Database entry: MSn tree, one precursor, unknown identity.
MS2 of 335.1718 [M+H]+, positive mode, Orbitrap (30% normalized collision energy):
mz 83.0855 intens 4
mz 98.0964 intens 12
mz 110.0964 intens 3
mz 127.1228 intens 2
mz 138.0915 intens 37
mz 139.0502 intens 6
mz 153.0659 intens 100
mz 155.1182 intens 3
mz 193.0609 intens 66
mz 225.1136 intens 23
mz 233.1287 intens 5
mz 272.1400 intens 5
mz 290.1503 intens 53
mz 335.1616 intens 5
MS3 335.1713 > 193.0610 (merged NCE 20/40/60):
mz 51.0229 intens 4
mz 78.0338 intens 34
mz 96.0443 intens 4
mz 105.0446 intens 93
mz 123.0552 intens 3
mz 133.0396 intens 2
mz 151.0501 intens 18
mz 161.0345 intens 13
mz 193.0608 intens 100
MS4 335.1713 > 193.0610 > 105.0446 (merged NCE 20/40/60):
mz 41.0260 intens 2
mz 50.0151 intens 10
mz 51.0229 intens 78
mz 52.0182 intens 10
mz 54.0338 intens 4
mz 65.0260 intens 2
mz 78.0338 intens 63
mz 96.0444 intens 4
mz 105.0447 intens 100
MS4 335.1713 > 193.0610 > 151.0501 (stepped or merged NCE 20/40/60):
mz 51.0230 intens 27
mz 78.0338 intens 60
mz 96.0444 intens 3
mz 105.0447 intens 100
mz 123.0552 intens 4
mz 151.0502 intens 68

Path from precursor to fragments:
C16H23N4O4+ -(C7H14N2O)-> C9H9N2O3+ -(C3H4O3)-> C6H5N2+
C16H23N4O4+ -(C7H14N2O)-> C9H9N2O3+ -(C2H2O)-> C7H7N2O2+
1. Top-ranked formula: C16H22N4O4
2. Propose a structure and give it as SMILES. COC(=O)c1cccc(NC(=O)CNC2(C(N)=O)CCCCC2)n1
